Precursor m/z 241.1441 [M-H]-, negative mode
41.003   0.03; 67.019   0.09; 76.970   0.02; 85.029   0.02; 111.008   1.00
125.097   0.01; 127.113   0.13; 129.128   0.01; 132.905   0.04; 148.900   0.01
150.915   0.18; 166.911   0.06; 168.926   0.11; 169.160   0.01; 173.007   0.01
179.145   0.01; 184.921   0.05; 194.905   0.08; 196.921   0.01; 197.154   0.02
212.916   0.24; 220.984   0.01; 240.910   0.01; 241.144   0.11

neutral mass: 242.1518
candidate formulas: C13H22O4 (-1.8 ppm), C14H23FS (+3.8 ppm), C6H19FN6O3 (+4.6 ppm)
formula: C13H22O4
name: 4-Octyl Itaconate
smiles: C(CCC)CCCCOC(=O)CC(=C)C(=O)O
instrument: Orbitrap ID-X
collision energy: merged NCE 15/20/60
